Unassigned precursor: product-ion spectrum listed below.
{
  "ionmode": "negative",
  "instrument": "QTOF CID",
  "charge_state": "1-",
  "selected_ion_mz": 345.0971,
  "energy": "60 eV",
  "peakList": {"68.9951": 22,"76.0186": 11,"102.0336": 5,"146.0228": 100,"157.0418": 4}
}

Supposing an [M-H]- ion, M works out to 345.0971 + 1.0073 = 346.1044 Da.
Mass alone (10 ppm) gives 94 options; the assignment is C17H13F3N4O, error +0.7 ppm, RDBE 12.
The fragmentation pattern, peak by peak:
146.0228 C6H3F3N-, loss of C11H9N3O
76.0186 C5H2N-, loss of C12H10F3N3O
68.9951 CF3-, loss of C16H12N4O
ID: Cc1c(NC(=O)c2ccc(C(F)(F)F)nc2)cnn1-c1ccccc1  FORMULA: C17H13F3N4O
